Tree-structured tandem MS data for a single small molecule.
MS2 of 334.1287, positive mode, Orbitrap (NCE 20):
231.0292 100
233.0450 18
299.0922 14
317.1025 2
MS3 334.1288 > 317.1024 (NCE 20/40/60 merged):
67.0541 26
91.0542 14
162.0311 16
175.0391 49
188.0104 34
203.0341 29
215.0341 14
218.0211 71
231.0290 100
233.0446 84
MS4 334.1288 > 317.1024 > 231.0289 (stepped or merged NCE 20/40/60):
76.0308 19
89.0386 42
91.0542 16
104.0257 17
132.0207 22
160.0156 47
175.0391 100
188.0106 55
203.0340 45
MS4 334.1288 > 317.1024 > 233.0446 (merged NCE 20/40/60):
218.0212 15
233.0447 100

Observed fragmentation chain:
C17H20NO6+ -(H3N)-> C17H17O6+ -(C5H10O)-> C12H7O5+
C17H20NO6+ -(H3N)-> C17H17O6+ -(C5H8O)-> C12H9O5+
adduct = [M+NH4]+
formula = C17H16O6
np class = Shikimates and Phenylpropanoids / Coumarins
smiles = C=C(C)C(O)COc1c2ccoc2c(OC)c2oc(=O)ccc12
name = Apaensin
reported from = Angelica dahurica
